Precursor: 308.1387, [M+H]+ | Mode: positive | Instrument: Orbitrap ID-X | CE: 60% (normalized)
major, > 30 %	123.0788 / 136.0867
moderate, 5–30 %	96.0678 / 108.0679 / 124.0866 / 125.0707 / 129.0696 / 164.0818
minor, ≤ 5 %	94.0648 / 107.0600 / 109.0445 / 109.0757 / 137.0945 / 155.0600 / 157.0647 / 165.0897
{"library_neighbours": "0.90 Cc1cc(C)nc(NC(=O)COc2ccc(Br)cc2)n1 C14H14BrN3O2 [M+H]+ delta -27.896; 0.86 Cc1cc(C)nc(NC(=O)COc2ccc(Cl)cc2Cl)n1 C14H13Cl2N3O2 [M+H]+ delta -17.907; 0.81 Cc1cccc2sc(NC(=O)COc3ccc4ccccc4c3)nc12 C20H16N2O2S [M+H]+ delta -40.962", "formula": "C18H17N3O2", "smiles": "C(=O)(COc1ccc2ccccc2c1)Nc1nc(C)cc(C)n1", "name": "N-(4,6-dimethyl-2-pyrimidinyl)-2-(2-naphthyloxy)acetamide"}
